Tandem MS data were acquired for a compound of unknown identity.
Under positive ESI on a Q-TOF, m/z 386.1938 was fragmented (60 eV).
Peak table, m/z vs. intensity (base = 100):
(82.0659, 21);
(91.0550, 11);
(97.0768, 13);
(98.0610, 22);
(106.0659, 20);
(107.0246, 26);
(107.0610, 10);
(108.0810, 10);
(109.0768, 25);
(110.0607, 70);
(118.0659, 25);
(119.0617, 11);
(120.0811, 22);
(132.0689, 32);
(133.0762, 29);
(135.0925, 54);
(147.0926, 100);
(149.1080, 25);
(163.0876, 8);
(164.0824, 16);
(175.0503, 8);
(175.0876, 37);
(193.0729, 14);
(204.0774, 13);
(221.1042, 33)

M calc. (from [M+H]+): 386.1938 - 1.0073 = 385.1865 Da
Entry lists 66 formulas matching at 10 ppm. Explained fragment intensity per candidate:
C18H23N7O3 +0.7 ppm, 100%
C15H24FN7O4 -2.2 ppm, 100%
C16H28N5O4P -3.6 ppm, 100%
C17H27N3O7 +4.2 ppm, 97%
Parsimony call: C18H23N7O3 (+0.7 ppm, RDBE 11) beats C15H24FN7O4, which covers the fragments equally but needs more heteroatom kinds.
How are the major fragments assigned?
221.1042 C10H13N4O2+, loss of C8H11N3O
175.0876 C10H11N2O+, loss of C8H13N5O2
147.0926 C9H11N2+, loss of C9H13N5O3
135.0925 C8H11N2+, loss of C10H13N5O3
133.0762 C8H9N2+, loss of C10H15N5O3
132.0689 C8H8N2+, loss of C10H16N5O3
110.0607 C6H8NO+, loss of C12H16N6O2
Putative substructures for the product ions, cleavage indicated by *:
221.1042 *CC(*)CNc1c(C#N)c(=O)n(C)c(=O)n1C
110.0607 *CC1CC(=O)N(C)C1*
Candidate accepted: Cc1c(C2C(CNc3c(C#N)c(=O)n(C)c(=O)n3C)CC(=O)N2C)cnn1C, C18H23N7O3.
